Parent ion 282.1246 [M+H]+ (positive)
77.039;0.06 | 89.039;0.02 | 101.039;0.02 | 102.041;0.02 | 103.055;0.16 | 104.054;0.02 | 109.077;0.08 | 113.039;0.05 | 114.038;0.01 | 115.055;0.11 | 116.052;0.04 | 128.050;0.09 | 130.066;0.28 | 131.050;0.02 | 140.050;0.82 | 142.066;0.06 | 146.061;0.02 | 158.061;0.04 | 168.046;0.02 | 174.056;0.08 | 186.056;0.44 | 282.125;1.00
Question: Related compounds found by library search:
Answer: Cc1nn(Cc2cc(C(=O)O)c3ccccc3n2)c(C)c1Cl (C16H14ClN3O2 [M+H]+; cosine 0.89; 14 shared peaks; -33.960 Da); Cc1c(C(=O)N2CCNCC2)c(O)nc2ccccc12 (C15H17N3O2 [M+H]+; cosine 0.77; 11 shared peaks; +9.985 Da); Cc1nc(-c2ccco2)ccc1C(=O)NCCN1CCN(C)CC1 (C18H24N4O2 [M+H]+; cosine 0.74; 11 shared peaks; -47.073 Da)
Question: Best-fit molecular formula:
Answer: C16H15N3O2
Question: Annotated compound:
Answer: 2-[(3,5-dimethyl-1H-pyrazol-1-yl)methyl]quinoline-4-carboxylic acid
Question: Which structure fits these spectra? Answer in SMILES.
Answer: Cc1cc(C)n(Cc2cc(C(=O)O)c3ccccc3n2)n1
Question: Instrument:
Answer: Bruker timsTOF Pro 2
Question: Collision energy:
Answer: 20/40/60 eV combined
Question: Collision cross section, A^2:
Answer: 165.1
